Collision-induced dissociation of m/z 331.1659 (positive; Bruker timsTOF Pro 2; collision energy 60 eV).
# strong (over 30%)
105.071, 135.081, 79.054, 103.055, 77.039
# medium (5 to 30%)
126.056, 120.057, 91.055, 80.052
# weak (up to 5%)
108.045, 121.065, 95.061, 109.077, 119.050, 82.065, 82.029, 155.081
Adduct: [M+H]+
Candidate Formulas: C13H25F3N2O2S (-0.8 ppm), C18H22N2O4 (+2.0 ppm), C18H22F4O (-6.2 ppm), C14H28ClFO5 (-7.0 ppm); 47 CHNOPSFCl formulas within 10 ppm
Formula: C18H22N2O4
Fragments: 135.081 C9H11O+; 105.071 C8H9+; 103.055 C8H7+; 79.054 C6H7+; 77.039 C6H5+
Smiles: COc1ccccc1C(C)CC(=O)N1CC(c2cc(CO)on2)C1
